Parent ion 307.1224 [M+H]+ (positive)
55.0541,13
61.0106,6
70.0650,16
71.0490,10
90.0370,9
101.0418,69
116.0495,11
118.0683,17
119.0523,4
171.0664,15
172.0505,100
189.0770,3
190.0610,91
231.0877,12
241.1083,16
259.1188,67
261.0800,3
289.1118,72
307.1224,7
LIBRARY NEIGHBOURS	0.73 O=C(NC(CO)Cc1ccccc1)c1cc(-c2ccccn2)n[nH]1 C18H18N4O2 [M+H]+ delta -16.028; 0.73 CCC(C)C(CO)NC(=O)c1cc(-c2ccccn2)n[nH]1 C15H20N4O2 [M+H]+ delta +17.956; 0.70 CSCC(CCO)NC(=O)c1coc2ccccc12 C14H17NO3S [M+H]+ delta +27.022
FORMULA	C14H18N4O2S
FRAGMENTS	289.1118 C14H17N4OS+, 172.0505 C9H6N3O+, 101.0418 C5H9S+
RDBE	8
SMILES	c1ccc(-c2cc(C(=O)NC(CO)CCSC)[nH]n2)nc1
NAME	N-)1-hydroxy-4-(methylsulfanyl)butan-2-yl(-3-(pyridin-2-yl)-1H-pyrazole-5-carboxamide
INSTRUMENT	Orbitrap ID-X
COLLISION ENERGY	30% (normalized)
